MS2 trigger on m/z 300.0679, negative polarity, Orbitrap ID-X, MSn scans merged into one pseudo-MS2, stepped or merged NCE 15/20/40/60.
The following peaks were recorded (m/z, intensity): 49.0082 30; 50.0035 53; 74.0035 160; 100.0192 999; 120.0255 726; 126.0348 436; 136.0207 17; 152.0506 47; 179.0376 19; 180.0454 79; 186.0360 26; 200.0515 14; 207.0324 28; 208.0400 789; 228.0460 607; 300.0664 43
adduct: [M-H]-
candidate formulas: C16H12FNO4 (+0.5 ppm), C11H13ClFN5O2 (+3.3 ppm), C9H9F6N5 (-3.4 ppm), C10H16N5O2PS (-3.5 ppm), C17H13F2NS (+5.0 ppm); 27 CHNOPSFCl formulas within 5 ppm
formula: C16H12FNO4
groups: carboxylic acid; nitrile; benzene ring; aryl fluoride
name: Cyhalofop
smiles: CC(Oc1ccc(Oc2ccc(C#N)cc2F)cc1)C(=O)O
